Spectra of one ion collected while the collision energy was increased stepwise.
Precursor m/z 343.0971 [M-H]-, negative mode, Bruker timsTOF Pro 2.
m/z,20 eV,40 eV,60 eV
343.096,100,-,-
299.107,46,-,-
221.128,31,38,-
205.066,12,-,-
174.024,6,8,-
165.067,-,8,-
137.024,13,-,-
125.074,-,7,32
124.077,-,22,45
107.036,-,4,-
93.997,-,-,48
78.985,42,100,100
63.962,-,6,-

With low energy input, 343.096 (C14H19N2O6S-) is the prominent product ion; with high energy input, 78.985 (CH3O2S-) is.
Question: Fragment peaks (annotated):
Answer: 299.107 C13H19N2O4S-; 221.128 C12H17N2O2-; 205.066 C7H13N2O3S-; 137.024 C7H5O3-; 124.077 C7H10NO-; 93.997 CH4NO2S-; 78.985 CH3O2S-
Question: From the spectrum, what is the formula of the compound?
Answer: C14H20N2O6S
Question: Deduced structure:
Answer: Cc1oc(CN(C)C(=O)C2CCCN2S(C)(=O)=O)cc1C(=O)O
Question: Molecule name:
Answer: 5-{[1-(1-methanesulfonylpyrrolidin-2-yl)-N-methylformamido]methyl}-2-methylfuran-3-carboxylic acid
